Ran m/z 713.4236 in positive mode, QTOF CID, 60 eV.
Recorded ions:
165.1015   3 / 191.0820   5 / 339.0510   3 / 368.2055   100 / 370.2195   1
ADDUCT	[2M+Na]+
NEUTRAL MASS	345.2165
FORMULA	C18H27N5O2
FRAGMENTS	368.2055 C18H27N5NaO2+
RDBE	8
SMILES	O=C(NCCCN1CCCC1=O)Nc1ccc(N2CCCCC2)nc1
